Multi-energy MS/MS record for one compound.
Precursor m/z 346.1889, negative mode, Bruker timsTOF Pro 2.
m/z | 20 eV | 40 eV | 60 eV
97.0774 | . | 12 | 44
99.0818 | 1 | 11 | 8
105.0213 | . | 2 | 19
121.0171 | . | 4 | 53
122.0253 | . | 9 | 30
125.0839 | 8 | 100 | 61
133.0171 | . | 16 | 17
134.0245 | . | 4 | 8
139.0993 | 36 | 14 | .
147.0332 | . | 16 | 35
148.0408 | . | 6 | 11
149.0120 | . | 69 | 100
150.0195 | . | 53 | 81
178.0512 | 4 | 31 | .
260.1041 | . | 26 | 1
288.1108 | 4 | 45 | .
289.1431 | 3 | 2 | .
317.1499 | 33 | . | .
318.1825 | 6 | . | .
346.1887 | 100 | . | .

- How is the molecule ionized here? [M-H]-
- Fragment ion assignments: 317.1499 C15H19N5O3-; 288.1108 C13H14N5O3-; 178.0512 C9H8NO3-; 148.0408 C8H6NO2-; 139.0993 C6H11N4-; 125.0839 C5H9N4-
- Molecular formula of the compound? C17H25N5O3
- Can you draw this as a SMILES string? CCOc1ccc(NC(=O)Cn2nnnc2C(C)(C)C)cc1OCC
